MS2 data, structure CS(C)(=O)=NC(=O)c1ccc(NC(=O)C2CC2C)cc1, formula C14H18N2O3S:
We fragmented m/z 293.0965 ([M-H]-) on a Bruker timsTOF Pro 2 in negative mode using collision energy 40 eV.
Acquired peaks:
133.041 999
159.019 104
173.083 459
215.080 275
CCS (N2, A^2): 180.3
